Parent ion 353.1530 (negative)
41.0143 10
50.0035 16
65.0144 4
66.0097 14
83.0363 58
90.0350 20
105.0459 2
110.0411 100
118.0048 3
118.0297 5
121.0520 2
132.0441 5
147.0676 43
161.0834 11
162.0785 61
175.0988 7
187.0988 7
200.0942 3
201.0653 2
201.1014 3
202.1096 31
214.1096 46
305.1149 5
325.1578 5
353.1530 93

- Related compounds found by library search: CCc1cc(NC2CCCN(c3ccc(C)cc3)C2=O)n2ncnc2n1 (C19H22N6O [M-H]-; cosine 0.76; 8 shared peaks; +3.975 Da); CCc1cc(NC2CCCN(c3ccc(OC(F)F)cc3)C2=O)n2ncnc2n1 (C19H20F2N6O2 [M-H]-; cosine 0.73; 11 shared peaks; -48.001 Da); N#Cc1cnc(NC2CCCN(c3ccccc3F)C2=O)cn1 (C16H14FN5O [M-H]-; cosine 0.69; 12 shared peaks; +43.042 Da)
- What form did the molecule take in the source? [M-H]-
- Uncharged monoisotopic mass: 354.1604
- Which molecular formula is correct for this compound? C18H19FN6O
- Annotated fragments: 214.1096 C11H12N5-; 202.1096 C10H12N5-; 162.0785 C7H8N5-; 147.0676 C7H7N4-; 110.0411 C6H5FN-
- Inferred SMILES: CCc1cc(NC2CCCN(c3ccccc3F)C2=O)n2ncnc2n1
- Name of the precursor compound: 3-({5-ethyl-[1,2,4]triazolo[1,5-a]pyrimidin-7-yl}amino)-1-(2-fluorophenyl)piperidin-2-one
- Instrument: Orbitrap ID-X, MSn scans merged into one pseudo-MS2
- CE: stepped or merged NCE 20/40/45/60
